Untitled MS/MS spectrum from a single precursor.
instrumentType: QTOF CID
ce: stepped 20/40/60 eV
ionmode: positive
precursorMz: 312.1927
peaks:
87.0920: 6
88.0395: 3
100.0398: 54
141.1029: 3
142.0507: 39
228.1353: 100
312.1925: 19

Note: [M+H]+ assumed; M = 312.1927 - 1.0073 = 311.1854 Da.
Candidate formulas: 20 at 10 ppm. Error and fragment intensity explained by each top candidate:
C15H25N3O4 +2.9 ppm, 100%
C13H22FN7O -5.0 ppm, 81%
C9H26N7O3P +6.3 ppm, 81%
C14H28F2NO2P +9.2 ppm, 77%
Scoring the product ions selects C15H25N3O4 (mass error +2.9 ppm, RDBE 5).
The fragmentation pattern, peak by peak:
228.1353 C10H18N3O3+, loss of C5H8O
142.0507 C6H8NO3+, loss of C9H18N2O
100.0398 C4H6NO2+, loss of C11H20N2O2
87.0920 C4H11N2+, loss of C11H15NO4
Candidate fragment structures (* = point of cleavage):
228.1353 *N1CCN(C(=O)CCN2CCOC2=O)CC1
142.0507 *C(=O)CCN1CCOC1=O
100.0398 *CN1CCOC1=O
87.0920 *N1CCN(*)CC1
Everything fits 3-{3-[4-(2,2-dimethylpropanoyl)piperazin-1-yl]-3-oxopropyl}-1,3-oxazolidin-2-one, C15H25N3O4, SMILES CC(C)(C)C(=O)N1CCN(C(=O)CCN2CCOC2=O)CC1.
